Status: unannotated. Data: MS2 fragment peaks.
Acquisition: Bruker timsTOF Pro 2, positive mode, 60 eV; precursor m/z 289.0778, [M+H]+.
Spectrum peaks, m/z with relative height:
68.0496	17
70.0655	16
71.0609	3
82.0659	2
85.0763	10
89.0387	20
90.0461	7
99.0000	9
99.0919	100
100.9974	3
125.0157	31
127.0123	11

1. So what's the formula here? C12H17ClN2O2S
2. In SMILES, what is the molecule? C1CNCCCN1S(=O)(=O)c1ccc(Cl)cc1C
